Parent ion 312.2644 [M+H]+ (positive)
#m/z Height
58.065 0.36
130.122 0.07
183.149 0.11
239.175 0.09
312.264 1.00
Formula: C17H33N3O2
Instrument: Orbitrap ID-X
Collision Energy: 20% (normalized)
